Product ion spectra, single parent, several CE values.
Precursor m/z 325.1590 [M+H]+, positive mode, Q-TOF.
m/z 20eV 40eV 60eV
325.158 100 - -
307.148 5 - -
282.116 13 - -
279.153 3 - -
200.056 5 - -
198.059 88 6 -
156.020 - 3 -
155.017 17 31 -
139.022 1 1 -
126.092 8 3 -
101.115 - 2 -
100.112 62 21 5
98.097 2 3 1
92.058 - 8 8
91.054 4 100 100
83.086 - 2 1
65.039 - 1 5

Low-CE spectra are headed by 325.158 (C16H25N2O3S+); high-CE spectra are headed by 91.054 (C7H7+).
{"fragments": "282.116 C14H20NO3S+; 198.059 C9H12NO2S+; 155.017 C7H7O2S+; 100.112 C6H14N+; 91.054 C7H7+", "formula": "C16H24N2O3S", "smiles": "Cc1cccc(S(=O)(=O)NC(C)C(=O)N2CCCCC2C)c1"}
